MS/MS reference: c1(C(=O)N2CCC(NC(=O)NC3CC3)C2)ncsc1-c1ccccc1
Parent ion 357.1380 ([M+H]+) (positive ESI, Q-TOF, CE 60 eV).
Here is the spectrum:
Abundant	133.011 / 188.017
Less abundant	89.039 / 116.050 / 160.022 / 161.006
Low abundance	121.012 / 127.043 / 144.045
CCS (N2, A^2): 184.6
